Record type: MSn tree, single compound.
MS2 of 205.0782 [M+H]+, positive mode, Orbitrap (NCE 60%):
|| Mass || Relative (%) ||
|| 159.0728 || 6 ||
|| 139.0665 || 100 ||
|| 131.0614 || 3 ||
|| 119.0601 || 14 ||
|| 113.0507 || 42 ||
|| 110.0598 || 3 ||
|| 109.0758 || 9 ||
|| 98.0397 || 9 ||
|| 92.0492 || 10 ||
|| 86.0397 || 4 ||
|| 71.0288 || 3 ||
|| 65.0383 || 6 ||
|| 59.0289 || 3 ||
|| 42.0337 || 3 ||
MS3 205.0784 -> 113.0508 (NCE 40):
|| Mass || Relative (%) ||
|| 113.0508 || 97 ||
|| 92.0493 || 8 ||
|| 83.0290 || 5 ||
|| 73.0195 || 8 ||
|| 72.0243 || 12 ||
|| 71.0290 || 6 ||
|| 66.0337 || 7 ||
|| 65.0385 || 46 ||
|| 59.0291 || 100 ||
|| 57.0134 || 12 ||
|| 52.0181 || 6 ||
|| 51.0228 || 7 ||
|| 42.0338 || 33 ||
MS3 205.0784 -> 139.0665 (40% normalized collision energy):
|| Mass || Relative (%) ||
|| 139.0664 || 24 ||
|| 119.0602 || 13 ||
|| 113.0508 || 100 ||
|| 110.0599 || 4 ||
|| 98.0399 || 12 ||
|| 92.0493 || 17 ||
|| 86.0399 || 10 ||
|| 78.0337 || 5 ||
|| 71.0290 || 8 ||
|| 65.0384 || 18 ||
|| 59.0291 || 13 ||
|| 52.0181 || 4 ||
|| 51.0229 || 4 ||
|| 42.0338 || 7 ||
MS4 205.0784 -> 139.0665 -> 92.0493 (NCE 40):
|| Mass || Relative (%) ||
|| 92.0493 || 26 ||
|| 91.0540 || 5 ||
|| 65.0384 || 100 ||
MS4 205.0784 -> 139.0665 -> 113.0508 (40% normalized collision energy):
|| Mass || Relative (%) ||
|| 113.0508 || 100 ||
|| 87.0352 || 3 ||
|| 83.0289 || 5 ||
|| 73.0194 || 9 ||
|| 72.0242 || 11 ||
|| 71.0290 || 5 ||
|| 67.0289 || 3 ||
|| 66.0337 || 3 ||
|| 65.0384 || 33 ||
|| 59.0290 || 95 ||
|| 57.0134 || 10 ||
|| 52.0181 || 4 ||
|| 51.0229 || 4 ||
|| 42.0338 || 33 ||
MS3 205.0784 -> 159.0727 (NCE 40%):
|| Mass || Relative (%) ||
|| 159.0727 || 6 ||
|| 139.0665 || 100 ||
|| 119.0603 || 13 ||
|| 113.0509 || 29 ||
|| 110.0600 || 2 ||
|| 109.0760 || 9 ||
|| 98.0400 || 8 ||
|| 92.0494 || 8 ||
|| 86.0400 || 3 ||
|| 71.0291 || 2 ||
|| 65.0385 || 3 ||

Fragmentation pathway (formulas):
C8H11F2N2O2+ -(C3H5FO2)-> C5H6FN2+
C8H11F2N2O2+ -(CH3FO2)-> C7H8FN2+ -(CH2FN)-> C6H6N+
C8H11F2N2O2+ -(CH3FO2)-> C7H8FN2+ -(C2H2)-> C5H6FN2+
C8H11F2N2O2+ -(CH2O2)-> C7H9F2N2+
1. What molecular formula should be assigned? C8H10F2N2O2
2. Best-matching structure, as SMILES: Cc1cc(C(F)F)nn1C(C)C(=O)O
